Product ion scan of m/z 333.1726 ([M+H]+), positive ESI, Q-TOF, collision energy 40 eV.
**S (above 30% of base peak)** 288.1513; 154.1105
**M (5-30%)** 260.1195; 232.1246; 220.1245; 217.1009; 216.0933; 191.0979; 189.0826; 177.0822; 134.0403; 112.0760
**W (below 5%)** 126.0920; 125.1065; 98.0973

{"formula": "C17H21FN4O2", "groups": "amide; tertiary amine; nitrile; benzene ring; piperazine; aryl fluoride", "smiles": "N#Cc1cccc(CN2CCN(C3(C(N)=O)CCOC3)CC2)c1F"}
